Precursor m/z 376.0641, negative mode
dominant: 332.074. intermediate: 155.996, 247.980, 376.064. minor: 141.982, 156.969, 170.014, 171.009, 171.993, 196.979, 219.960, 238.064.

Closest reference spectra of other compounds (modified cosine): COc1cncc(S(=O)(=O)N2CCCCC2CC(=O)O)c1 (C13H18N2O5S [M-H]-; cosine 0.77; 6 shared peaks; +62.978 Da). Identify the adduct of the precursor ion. [M-H]-. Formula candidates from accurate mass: C15H18Cl2FN3O3 (+1.2 ppm), C15H20ClNO6S (+3.7 ppm), C21H12FNO5 (+3.8 ppm), C10H18ClF2N5O4S (-5.9 ppm), C10H13F5N5O3P (+10.0 ppm); 145 CHNOPSFCl formulas within 10 ppm. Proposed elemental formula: C15H20ClNO6S. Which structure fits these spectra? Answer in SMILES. COc1cc(Cl)c(S(=O)(=O)N2CCCCC2CC(=O)O)cc1OC. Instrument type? Bruker timsTOF Pro 2. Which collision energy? stepped 20/40/60 eV. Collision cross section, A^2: 177.3.
